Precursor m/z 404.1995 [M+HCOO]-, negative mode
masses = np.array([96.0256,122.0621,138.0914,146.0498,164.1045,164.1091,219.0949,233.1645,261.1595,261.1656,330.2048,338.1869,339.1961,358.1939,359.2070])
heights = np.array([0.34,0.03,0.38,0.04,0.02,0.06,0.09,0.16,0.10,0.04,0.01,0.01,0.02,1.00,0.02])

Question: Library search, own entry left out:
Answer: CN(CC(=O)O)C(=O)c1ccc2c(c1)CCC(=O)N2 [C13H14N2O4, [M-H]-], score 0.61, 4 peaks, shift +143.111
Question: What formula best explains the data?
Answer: C20H26FN3O2
Question: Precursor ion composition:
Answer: C21H27FN3O4-
Question: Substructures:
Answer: amide; pyridine; piperidine; aryl fluoride
Question: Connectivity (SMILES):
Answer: CC1CC(NC(=O)C23CCCCC2C3)CCN1C(=O)c1ccncc1F
Question: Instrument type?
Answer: Bruker timsTOF Pro 2
Question: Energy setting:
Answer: 40 eV
Question: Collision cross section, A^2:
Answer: 200.0
